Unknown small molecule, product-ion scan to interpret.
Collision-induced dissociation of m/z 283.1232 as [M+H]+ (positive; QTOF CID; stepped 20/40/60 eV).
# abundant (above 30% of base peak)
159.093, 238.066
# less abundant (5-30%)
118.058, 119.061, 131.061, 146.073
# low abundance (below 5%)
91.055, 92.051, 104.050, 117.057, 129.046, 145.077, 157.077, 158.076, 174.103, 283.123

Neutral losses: C2H7N (dimethylamine or ethylamine) to 238.066. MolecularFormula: C12H18N4O2S. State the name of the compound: {[(1-ethyl-1H-1,3-benzodiazol-2-yl)methyl]sulfamoyl}dimethylamine. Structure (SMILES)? CCn1c(CNS(=O)(=O)N(C)C)nc2ccccc21.
